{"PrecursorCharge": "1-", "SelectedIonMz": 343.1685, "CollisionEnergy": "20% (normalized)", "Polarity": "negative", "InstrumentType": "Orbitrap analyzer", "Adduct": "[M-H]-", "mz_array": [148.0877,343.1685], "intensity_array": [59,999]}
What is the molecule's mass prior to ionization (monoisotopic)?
344.1761
Write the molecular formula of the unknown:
C17H21FN6O
Ion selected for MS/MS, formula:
C17H20FN6O-
Annotate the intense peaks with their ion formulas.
148.0877 C8H10N3-
Give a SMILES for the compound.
Cc1nc(N2CCN(c3cc(C4CCC4)ncn3)CC2)[nH]c(=O)c1F
